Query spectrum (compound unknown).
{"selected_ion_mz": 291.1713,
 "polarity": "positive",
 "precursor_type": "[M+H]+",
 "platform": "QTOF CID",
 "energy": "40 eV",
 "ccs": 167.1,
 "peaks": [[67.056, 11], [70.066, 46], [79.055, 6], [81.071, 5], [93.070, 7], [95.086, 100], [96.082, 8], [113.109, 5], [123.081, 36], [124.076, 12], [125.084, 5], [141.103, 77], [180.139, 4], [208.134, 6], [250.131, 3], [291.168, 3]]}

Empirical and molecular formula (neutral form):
C16H22N2O3
Canonical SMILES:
C=CCN1CCC(N2C(=O)CC3(CCCCC3)C2=O)C1=O
